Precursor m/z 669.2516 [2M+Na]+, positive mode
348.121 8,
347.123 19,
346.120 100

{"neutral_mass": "323.1304", "formula": "C15H21N3O3S", "rdbe": "7", "instrument": "Bruker timsTOF Pro 2", "collision_energy": "20 eV", "ccs": "257.3"}
